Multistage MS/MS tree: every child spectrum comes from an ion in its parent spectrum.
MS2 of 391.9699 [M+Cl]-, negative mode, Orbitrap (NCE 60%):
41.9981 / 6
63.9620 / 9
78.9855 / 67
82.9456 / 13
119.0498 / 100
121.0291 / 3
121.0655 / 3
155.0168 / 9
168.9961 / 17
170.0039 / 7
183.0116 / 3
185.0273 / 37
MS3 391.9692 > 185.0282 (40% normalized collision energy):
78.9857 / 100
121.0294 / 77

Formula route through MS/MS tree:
C12H14Cl3FNO4S- -(C4H5Cl3FNO)-> C8H9O3S-
{"formula": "C12H14Cl2FNO4S", "class": "Benzenoids > Benzene and substituted derivatives > Benzenesulfonyl compounds", "smiles": "O=S(C)(=O)c1ccc(C(O)C(CF)NC(=O)C(Cl)Cl)cc1", "name": "Florfenicol"}
